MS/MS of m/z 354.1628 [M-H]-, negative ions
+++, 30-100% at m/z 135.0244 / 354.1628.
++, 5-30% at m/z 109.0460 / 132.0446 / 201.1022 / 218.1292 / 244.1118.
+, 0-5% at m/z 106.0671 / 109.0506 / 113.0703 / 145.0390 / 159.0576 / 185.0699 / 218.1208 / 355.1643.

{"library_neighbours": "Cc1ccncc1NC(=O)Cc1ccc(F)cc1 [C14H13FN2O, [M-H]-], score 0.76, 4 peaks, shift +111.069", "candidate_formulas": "C20H22FN3O2 (+1.3 ppm), C12H23F6N3O2 (+1.8 ppm), C10H26ClN9OS (+8.8 ppm), C12H23F2N5O5 (+9.4 ppm); 47 CHNOPSFCl formulas within 10 ppm", "formula": "C20H22FN3O2", "precursor_ion": "C20H21FN3O2-", "rdbe": "11", "smiles": "C1CC(C(N)=O)N(Cc2ccccc2NC(=O)Cc2cccc(F)c2)C1", "instrument": "Bruker timsTOF Pro 2", "collision_energy": "stepped 20/40/60 eV", "ccs": "194.3"}
